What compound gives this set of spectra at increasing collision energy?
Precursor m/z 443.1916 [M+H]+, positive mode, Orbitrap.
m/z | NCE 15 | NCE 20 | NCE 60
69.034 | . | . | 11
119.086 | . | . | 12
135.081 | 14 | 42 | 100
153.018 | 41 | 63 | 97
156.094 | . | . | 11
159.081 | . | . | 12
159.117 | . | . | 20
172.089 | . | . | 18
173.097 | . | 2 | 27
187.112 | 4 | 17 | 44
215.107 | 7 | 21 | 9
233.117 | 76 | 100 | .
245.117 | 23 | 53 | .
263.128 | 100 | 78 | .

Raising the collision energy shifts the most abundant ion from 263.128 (C15H19O4+) to 135.081 (C9H11O+).
Question: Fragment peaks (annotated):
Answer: 263.128 C15H19O4+, 245.117 C15H17O3+, 233.117 C14H17O3+, 215.107 C14H15O2+, 187.112 C13H15O+, 173.097 C12H13O+, 172.089 C12H12O+, 159.117 C12H15+
Question: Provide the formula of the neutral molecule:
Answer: C21H30O10
Question: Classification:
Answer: Lipids and lipid-like molecules > Prenol lipids > Sesquiterpenoids
Question: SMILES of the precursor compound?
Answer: CC(C=CC1(O)C(C)=CC(=O)CC1(C)COC1OC(CO)C(O)C(O)C1O)=CC(=O)O
Question: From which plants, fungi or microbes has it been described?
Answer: Persea americana
